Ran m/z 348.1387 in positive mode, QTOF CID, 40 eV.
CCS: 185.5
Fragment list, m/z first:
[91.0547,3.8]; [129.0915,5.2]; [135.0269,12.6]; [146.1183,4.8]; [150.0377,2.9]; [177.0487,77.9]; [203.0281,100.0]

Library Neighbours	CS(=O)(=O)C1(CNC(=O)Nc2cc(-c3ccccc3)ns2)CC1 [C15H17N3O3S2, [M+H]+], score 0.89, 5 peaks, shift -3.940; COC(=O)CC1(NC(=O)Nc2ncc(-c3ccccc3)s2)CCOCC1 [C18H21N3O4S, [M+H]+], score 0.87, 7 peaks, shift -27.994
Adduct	[M+H]+
Candidate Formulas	C14H22FN3O4S (-0.2 ppm), C17H21N3O3S (+3.1 ppm), C9H25N5O5S2 (+4.9 ppm); 72 CHNOPSFCl formulas within 10 ppm
Formula	C17H21N3O3S
Precursor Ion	C17H22N3O3S+
Smiles	O=C(NCC1(CO)CCOCC1)Nc1nc(-c2ccccc2)cs1
Name	1-{[4-(hydroxymethyl)oxan-4-yl]methyl}-3-(4-phenyl-1,3-thiazol-2-yl)urea
